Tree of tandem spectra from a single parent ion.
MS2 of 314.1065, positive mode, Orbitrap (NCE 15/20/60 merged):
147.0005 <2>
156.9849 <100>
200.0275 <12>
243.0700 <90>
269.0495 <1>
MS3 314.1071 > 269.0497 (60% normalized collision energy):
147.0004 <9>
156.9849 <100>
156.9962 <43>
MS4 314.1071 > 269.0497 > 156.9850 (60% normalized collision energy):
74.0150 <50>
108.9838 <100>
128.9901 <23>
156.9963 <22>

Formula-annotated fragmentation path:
C14H18ClFN3O2+ -(C2H7N)-> C12H11ClFN2O2+ -(C5H8N2O)-> C7H3ClFO+
1. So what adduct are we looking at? [M+H]+
2. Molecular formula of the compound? C14H17ClFN3O2
3. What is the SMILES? O=C(NCC)N1CCN(C(=O)c2cc(Cl)ccc2F)CC1
